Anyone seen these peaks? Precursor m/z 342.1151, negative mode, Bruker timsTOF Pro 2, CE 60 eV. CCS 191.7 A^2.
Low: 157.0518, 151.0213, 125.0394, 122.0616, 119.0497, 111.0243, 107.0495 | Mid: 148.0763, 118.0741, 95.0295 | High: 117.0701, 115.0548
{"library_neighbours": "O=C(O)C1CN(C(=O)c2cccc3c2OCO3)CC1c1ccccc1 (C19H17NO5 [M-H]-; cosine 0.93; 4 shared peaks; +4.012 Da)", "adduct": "[M-H]-", "formula": "C19H18FNO4", "smiles": "COc1ccc(F)cc1C(=O)N1CC(C(=O)O)C(c2ccccc2)C1"}
